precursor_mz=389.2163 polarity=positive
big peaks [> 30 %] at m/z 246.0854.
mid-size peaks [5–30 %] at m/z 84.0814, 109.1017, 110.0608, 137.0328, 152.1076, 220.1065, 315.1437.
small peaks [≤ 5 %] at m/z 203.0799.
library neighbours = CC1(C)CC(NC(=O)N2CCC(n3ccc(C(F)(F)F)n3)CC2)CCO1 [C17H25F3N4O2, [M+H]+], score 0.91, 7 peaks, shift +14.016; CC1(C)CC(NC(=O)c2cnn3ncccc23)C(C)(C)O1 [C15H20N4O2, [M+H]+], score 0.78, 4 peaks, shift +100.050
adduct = [M+H]+
formula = C18H27F3N4O2
diagnostic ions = 84.0814 = tetrahydropyridinium (piperidine type)
smiles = CC1(C)CC(NC(=O)N2CCC(n3ccc(C(F)(F)F)n3)CC2)C(C)(C)O1
instrument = Bruker timsTOF Pro 2
collision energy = 40 eV
ccs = 184.0
